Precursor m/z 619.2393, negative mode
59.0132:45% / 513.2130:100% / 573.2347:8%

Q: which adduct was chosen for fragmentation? [M+HCOO]-. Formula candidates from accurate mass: C19H42F3N4O8PS (-0.4 ppm), C30H38O11 (-0.5 ppm), C34H38O6S (+3.8 ppm); 267 CHNOPSFCl formulas within 5 ppm. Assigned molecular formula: C30H38O11. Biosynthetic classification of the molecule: Terpenoids > Triterpenoids. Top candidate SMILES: CC(=O)OC1CC(O)C23COC(O)C1(C)C2CC(O)C1(C)C2C(=O)CC(c4ccoc4)C2(C)C(OC(C)=O)C(=O)C13. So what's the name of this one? Isochuanliansu. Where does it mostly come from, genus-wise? Melia. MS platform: Orbitrap ID-X. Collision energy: NCE 20%.
